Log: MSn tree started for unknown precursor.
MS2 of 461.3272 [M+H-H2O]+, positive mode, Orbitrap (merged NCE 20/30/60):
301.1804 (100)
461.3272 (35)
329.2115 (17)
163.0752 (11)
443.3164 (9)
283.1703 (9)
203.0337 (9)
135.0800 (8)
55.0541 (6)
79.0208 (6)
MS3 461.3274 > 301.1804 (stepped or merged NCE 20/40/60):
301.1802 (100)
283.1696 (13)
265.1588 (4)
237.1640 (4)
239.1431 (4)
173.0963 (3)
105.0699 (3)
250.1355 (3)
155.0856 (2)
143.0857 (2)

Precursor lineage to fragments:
C28H45O5+ -(C9H20O2)-> C19H25O3+
Question: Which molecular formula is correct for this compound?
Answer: C28H46O6
Question: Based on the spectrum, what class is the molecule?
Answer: Bile acids, alcohols and derivatives
Question: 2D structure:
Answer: O=C1C=C2C(CCC3(C)C(C(C)(O)C(O)CC(C)C(C)C)CCC23O)C2(C)CC(O)C(O)CC12
Question: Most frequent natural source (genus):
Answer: Polyporus
